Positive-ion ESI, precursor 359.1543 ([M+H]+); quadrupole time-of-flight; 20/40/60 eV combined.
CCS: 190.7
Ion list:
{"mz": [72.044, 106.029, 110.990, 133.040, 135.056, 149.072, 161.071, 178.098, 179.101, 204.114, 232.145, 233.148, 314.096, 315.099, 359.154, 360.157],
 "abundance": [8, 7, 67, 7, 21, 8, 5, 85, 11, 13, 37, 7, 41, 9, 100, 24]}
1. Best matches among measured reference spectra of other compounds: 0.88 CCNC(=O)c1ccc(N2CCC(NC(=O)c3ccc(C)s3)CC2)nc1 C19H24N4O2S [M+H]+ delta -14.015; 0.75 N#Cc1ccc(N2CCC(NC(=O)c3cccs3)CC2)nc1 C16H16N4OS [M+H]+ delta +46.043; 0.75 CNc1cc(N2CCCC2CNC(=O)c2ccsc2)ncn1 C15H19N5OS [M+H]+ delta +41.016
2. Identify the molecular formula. C18H22N4O2S
3. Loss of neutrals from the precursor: C2H7N (dimethylamine or ethylamine) to 314.096
4. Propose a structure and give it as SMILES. CN(C)C(=O)c1ccc(N2CCC(NC(=O)c3cccs3)CC2)nc1
